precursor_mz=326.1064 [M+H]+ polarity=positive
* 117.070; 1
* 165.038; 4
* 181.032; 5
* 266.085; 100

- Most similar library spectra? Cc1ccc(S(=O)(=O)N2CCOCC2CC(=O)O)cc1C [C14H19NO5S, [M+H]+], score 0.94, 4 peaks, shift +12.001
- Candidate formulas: C16H15N5OS (-1.9 ppm), C15H19NO5S (+2.2 ppm), C8H19F4N5S2 (-8.2 ppm); 57 CHNOPSFCl formulas within 10 ppm
- Best-fit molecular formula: C15H19NO5S
- What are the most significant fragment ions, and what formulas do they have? 266.085 C13H16NO3S+; 181.032 C9H9O2S+; 165.038 C9H9OS+
- Molecular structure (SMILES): c1cc2c(cc1S(=O)(=O)N1CCOCC1CC(=O)O)CCC2
- Instrument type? Bruker timsTOF Pro 2
- CE: 20 eV
